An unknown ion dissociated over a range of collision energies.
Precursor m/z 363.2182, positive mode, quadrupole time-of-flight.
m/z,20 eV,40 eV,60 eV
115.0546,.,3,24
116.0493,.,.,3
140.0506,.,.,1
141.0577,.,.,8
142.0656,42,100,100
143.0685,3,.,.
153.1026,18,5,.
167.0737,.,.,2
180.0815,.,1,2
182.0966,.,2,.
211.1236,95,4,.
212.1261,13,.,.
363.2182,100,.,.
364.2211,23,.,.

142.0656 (C10H8N+) becomes the base peak at high energy, while 363.2182 (C22H27N4O+) holds that role at low energy.
ADDUCT: [M+H]+
FORMULA: C22H26N4O
SMILES: CN(C)Cc1cc(OC2CCN(Cc3cccc4cnccc34)C2)ccn1
